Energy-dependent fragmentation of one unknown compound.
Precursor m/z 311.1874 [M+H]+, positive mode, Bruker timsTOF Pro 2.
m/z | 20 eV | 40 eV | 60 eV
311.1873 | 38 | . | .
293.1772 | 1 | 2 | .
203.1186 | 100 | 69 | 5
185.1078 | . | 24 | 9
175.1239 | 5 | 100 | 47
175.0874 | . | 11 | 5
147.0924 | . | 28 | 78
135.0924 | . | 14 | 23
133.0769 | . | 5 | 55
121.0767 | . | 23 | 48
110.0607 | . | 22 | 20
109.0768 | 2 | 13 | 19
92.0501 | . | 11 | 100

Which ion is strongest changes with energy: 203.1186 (C12H15N2O+) at the low end, 92.0501 (C6H6N+) at the high end.
FRAGMENTS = 203.1186 C12H15N2O+, 185.1078 C12H13N2+, 175.1239 C11H15N2+, 175.0874 C10H11N2O+, 147.0924 C9H11N2+, 135.0924 C8H11N2+, 133.0769 C8H9N2+, 121.0767 C7H9N2+
FORMULA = C18H22N4O
SMILES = Cc1ccc(NC(=O)C2CCCN(c3cc(C)ccn3)C2)nc1
NAME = 1-(4-methylpyridin-2-yl)-N-(5-methylpyridin-2-yl)piperidine-3-carboxamide
